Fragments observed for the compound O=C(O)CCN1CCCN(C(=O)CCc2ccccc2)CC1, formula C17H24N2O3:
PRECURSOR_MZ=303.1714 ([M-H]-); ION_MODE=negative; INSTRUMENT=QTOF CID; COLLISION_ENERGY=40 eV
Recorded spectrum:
148.077 100
162.093 98
131.050 75
205.134 72
203.119 41
103.055 33
171.114 32
99.092 15
Ion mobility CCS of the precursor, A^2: 176.0
